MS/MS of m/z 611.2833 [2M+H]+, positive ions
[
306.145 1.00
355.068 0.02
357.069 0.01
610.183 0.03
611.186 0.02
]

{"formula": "C15H19N3O4", "fragments": "306.145 C15H20N3O4+", "instrument": "Bruker timsTOF Pro 2", "collision_energy": "20 eV", "ccs": "232.9"}
